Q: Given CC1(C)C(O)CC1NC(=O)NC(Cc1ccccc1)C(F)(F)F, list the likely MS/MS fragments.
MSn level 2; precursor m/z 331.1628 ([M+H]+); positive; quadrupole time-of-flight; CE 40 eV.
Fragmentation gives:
(77.0393,6) | (79.0550,34) | (81.0707,100) = C6H9+ | (91.0547,3) = C7H7+ | (98.0973,18) = C6H12N+ | (109.0455,84) | (116.1077,4) = C6H14NO+ | (127.0358,2) | (133.0453,3) = C9H6F+ | (153.0515,11) = C9H7F2+ | (173.0576,86) = C9H8F3+ | (190.0844,26) = C9H11F3N+ | (198.0529,2) = C10H7F3N+ | (216.0638,4) = C10H9F3NO+
Collision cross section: 170.7
